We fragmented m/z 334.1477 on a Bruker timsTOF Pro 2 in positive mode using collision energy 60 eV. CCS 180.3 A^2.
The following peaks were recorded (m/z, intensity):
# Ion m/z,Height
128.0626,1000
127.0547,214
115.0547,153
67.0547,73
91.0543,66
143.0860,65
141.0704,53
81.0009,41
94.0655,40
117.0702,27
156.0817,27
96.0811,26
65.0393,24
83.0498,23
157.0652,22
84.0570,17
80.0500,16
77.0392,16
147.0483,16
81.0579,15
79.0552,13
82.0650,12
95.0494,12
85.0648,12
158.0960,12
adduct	[M+H]+
neutral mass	333.1399
formula	C18H23NO3S
groups	amide; benzene ring
smiles	CS(=O)(=O)CC1(CC(=O)N2CC=C(c3ccccc3)CC2)CC1
